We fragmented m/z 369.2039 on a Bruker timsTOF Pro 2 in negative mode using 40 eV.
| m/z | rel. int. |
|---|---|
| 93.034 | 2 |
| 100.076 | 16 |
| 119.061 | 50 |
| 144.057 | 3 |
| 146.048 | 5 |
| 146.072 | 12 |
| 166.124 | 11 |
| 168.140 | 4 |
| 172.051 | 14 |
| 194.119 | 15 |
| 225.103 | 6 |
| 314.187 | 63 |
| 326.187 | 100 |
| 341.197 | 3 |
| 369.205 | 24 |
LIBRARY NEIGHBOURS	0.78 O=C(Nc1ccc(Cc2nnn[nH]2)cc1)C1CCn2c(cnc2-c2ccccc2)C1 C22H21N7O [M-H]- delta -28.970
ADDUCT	[M-H]-
NEUTRAL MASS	370.2117
FORMULA	C19H26N6O2
FRAGMENTS	194.119 C11H16NO2-, 166.124 C10H16NO-, 100.076 C5H10NO-
SMILES	CC(C)(C)C(=O)N1CCC(C(=O)Nc2ccc(Cc3nnn[nH]3)cc2)CC1
NAME	1-(2,2-dimethylpropanoyl)-N-{4-[(1H-1,2,3,4-tetrazol-5-yl)methyl]phenyl}piperidine-4-carboxamide
